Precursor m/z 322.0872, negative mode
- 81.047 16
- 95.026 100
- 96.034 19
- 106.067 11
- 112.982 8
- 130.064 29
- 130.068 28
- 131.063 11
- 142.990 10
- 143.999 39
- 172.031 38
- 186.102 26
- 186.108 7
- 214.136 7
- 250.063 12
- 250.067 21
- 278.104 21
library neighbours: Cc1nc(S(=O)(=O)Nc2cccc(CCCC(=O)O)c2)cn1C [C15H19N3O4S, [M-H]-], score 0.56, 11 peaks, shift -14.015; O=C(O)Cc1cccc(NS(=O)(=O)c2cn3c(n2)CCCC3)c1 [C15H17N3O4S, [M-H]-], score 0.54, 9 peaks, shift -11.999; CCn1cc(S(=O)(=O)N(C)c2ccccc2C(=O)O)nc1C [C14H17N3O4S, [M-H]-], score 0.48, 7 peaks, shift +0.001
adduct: [M-H]-
formula: C14H17N3O4S
precursor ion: C14H16N3O4S-
groups: carboxylic acid, aniline nitrogen, sulfonamide, benzene ring, imidazole
smiles: CCn1cc(S(=O)(=O)Nc2cccc(CC(=O)O)c2)nc1C
instrument: Bruker timsTOF Pro 2
collision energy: 40 eV
ccs: 166.0
